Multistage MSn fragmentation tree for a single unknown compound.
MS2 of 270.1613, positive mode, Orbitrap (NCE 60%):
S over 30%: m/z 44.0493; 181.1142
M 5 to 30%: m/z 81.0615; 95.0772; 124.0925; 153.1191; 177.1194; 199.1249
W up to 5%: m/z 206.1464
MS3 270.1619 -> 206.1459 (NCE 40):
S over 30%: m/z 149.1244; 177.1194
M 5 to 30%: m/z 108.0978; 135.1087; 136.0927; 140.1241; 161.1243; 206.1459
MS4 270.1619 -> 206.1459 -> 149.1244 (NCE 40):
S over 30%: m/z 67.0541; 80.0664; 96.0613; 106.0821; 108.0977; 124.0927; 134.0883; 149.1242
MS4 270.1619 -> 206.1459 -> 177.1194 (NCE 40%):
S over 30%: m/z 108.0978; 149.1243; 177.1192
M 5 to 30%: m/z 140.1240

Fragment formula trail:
C11H21BN3O4+ -(CH4O3)-> C10H17BN3O+ -(C2H3NO)-> C8H14BN2+
C11H21BN3O4+ -(CH4O3)-> C10H17BN3O+ -(CH3N)-> C9H14BN2O+
ADDUCT	[M+H-H2O]+
FORMULA	C11H22BN3O5
SMILES	C(=O)(O)C1(N)CN(C(=O)C(C)N)CC1CCCB(O)O
NAME	Numidargistat
